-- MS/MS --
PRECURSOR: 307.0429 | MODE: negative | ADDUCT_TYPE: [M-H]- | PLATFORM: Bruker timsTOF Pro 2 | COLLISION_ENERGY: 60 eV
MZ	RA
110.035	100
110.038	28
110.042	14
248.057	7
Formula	C13H13ClN4OS
Smiles	O=C(CN1CCc2ccc(Cl)cc2C1)Nc1nncs1
